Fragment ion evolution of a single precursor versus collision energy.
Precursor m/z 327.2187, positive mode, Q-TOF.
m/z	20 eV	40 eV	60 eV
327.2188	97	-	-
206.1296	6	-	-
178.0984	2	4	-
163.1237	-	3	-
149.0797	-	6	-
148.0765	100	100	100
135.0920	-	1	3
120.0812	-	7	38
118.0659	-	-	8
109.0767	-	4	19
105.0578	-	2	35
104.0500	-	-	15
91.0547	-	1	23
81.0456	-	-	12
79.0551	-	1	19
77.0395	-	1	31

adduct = [M+H]+
fragments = 148.0765 C9H10NO+, 120.0812 C8H10N+, 109.0767 C6H9N2+, 105.0578 C7H7N+, 104.0500 C7H6N+, 91.0547 C7H7+, 81.0456 C4H5N2+, 79.0551 C6H7+
formula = C19H26N4O
smiles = CCn1cc(C2CCN(C(=O)c3ccc(N(C)C)cc3)CC2)cn1
